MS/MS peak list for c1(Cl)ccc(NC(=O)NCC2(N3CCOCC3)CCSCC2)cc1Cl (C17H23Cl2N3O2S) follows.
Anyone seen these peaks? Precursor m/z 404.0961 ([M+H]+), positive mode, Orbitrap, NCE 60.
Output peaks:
70.0648[0.07] 79.0538[0.42] 85.0102[0.19] 88.0753[0.49] 102.0368[0.10] 113.0416[1.00] 130.0683[0.19] 161.9870[0.12]
